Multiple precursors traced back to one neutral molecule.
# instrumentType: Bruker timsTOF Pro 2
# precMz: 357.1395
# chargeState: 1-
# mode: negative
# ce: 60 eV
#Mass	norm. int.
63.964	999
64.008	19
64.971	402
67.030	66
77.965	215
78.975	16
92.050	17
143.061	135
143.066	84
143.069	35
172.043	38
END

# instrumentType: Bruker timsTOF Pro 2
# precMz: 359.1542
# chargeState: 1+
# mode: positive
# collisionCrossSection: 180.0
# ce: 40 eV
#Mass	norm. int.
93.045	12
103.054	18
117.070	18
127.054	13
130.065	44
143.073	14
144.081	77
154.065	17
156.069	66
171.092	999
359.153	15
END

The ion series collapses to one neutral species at 358.1468 from 357.1395 as [M-H]-, 358.1469 from 359.1542 as [M+H]+.
What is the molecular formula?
C18H22N4O2S
Base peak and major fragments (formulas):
from the [M+H]+ precursor, 171.092 C11H11N2+, 156.069 C10H8N2+
Name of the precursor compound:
1-(1-cyanocyclopentyl)-N-{1-[3-(1H-pyrazol-1-yl)phenyl]ethyl}methanesulfonamide
Q: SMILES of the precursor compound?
CC(NS(=O)(=O)CC1(C#N)CCCC1)c1cccc(-n2cccn2)c1
